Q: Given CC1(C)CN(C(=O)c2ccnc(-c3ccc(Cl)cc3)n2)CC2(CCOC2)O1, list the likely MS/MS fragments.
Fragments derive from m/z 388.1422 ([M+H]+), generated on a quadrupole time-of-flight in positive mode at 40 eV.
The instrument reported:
#,m/z,Intensity
1,83.050,48
2,84.081,6
3,136.113,4
4,189.022,100
5,191.038,41
6,219.033,4
7,233.085,15
8,243.068,5
9,270.080,16
10,288.091,7
11,300.091,11
12,388.145,14
CCS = 192.8
